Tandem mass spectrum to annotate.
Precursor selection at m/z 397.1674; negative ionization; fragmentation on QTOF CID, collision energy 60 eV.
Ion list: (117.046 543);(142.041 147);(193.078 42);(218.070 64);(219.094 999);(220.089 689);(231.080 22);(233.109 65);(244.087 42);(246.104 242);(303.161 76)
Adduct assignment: [M-H]-
Theoretical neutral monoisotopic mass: 398.1743
Which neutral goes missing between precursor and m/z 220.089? C10H11NO2
Empirical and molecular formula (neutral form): C24H22N4O2
Unsaturation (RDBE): 16
In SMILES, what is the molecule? O=C(c1ccco1)N1CCC(Nc2nc(-c3ccccc3)nc3ccccc23)CC1
